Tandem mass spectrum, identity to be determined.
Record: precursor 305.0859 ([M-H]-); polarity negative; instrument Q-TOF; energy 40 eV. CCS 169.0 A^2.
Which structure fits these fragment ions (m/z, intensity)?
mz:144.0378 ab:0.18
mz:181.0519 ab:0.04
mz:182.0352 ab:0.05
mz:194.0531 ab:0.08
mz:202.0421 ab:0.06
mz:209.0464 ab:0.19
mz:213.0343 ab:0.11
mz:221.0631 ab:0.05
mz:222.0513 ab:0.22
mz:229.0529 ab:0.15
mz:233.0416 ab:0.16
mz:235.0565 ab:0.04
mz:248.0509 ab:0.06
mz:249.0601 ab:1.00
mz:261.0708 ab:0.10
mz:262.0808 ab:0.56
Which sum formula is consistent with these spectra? C14H12F2N4O2. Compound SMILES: CC1Oc2ccc(Nc3cc(C(F)F)ncn3)cc2NC1=O.
